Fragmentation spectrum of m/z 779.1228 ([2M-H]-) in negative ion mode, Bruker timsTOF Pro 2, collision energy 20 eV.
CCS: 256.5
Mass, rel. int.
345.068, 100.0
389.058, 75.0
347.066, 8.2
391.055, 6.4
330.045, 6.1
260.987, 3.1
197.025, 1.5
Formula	C15H19ClN2O6S
